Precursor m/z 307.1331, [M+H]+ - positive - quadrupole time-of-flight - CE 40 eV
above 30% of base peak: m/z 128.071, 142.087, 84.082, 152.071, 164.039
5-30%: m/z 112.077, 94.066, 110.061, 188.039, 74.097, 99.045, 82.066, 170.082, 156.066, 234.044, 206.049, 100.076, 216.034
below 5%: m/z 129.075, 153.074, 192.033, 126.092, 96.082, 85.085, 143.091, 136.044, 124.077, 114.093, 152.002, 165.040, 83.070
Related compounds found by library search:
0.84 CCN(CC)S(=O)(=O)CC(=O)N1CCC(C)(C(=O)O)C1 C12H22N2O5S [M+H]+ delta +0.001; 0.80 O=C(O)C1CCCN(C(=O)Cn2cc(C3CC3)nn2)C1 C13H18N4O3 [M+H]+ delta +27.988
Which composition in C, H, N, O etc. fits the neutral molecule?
C12H22N2O5S
Which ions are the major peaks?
164.039 C5H10NO3S+, 152.071 C8H10NO2+, 142.087 C7H12NO2+, 128.071 C6H10NO2+, 84.082 C5H10N+
Diagnostic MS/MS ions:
84.082 = tetrahydropyridinium (piperidine type)
Proposed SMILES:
CCN(CC)S(=O)(=O)CC(=O)N1CCCC(C(=O)O)C1
